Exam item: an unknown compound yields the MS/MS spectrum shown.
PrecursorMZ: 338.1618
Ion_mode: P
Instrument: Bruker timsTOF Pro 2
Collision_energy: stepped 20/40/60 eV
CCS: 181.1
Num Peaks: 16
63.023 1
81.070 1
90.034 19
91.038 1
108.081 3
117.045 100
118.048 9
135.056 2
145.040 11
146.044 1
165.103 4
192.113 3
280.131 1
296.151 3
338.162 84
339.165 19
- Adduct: [M+H]+
- Chemical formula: C18H19N5O2
- What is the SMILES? Cc1nnc(C23CCCC2CN(C(=O)c2ncc(C#N)cc2C)C3)o1
